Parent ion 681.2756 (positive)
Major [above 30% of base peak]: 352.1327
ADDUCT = [2M+Na]+
NEUTRAL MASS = 329.1427
FORMULA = C19H20FNO3
RDBE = 10
INSTRUMENT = Bruker timsTOF Pro 2
COLLISION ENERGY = 20/40/60 eV combined
CCS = 260.8
